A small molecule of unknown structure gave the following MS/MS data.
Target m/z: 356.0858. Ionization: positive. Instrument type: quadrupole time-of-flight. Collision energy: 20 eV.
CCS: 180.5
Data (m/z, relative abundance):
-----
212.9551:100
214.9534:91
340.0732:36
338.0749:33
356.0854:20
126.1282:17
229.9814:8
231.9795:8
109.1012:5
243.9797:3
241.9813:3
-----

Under [M+H]+, neutral M equals 356.0858 - 1.0073 = 355.0785 Da.
The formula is C16H22BrNO3 (+0.6 ppm, RDBE 6).
Major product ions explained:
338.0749 C16H21BrNO2+, loss of water (H2O)
229.9814 C8H9BrNO2+, loss of C8H14O
212.9551 C8H6BrO2+, loss of C8H17NO
126.1282 C8H16N+, loss of C8H7BrO3
109.1012 C8H13+, loss of C8H10BrNO3
Assign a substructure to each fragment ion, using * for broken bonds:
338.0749 *C(CNC(=O)c1ccc(OC)c(Br)c1)C1CCCCC1
229.9814 *NC(=O)c1ccc(OC)c(Br)c1
212.9551 *C(=O)c1ccc(OC)c(Br)c1
126.1282 *NCC(*)C1CCCCC1
The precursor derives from 3-bromo-N-(2-cyclohexyl-2-hydroxyethyl)-4-methoxybenzamide (C16H22BrNO3), SMILES COc1ccc(C(=O)NCC(O)C2CCCCC2)cc1Br.
